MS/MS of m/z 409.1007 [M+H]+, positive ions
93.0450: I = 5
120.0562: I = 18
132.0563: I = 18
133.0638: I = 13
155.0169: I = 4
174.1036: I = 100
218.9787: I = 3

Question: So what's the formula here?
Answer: C17H20N4O4S2
Question: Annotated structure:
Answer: CCCC(NS(=O)(=O)c1cccc(S(C)(=O)=O)c1)c1nnc2ccccn12
Question: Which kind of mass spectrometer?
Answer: Bruker timsTOF Pro 2
Question: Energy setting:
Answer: 40 eV
Question: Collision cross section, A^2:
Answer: 184.2
